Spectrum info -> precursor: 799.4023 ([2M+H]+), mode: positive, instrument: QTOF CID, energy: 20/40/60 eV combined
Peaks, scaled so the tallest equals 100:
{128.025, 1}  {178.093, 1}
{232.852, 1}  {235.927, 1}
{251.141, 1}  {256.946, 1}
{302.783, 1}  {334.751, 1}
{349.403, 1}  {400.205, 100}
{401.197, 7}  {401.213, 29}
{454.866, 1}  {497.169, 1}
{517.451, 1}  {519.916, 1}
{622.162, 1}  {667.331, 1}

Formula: C20H23F2N7
Smiles: c1(CN(C)c2nnc(C3CCN(c4ncccn4)CC3)n2C)ccc(F)c(F)c1
